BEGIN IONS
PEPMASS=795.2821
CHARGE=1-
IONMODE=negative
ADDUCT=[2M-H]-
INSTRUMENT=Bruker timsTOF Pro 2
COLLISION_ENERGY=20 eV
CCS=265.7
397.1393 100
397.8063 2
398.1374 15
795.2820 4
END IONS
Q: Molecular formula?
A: C19H21F3N2O4
Q: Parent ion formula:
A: C38H41F6N4O8-
